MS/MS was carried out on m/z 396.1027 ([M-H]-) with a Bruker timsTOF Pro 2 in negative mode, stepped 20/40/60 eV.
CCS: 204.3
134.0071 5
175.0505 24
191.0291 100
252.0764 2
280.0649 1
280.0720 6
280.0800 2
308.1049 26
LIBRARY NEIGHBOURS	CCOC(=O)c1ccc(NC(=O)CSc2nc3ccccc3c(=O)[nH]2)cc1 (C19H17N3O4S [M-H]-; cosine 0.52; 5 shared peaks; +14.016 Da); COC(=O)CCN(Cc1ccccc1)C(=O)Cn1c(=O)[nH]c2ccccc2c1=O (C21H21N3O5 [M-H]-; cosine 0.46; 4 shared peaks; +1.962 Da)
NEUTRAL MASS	397.1096
CANDIDATE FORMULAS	C13H24F4NO4PS (0.0 ppm), C20H19N3O4S (+0.9 ppm), C12H17F6N3O5 (+6.9 ppm); 163 CHNOPSFCl formulas within 10 ppm
FORMULA	C20H19N3O4S
SMILES	CC(Sc1nc2ccccc2c(=O)n1C)C(=O)Nc1ccc2c(c1)OCCO2
NAME	N-(2,3-dihydro-1,4-benzodioxin-6-yl)-2-[(3-methyl-4-oxo-3,4-dihydroquinazolin-2-yl)sulfanyl]propanamide
